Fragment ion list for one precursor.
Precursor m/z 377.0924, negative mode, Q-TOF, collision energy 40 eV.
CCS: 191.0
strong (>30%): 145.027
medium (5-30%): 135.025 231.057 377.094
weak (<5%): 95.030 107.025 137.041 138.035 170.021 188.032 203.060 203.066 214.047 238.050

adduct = [M-H]-
precursor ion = C19H13F4N2O2-
fragments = 231.057 C12H8FN2O2-; 145.027 C7H4F3-; 135.025 C8H4FO-
formula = C19H14F4N2O2
rdbe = 12
smiles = O=C(NCCc1coc(-c2ccc(F)cc2)n1)c1ccc(C(F)(F)F)cc1
